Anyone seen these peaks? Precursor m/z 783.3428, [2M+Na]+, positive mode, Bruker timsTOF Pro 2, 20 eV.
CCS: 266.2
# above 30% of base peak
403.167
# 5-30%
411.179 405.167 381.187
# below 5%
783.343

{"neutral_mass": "380.1770", "formula": "C19H28N2O4S", "precursor_ion": "C38H56N4NaO8S2+"}
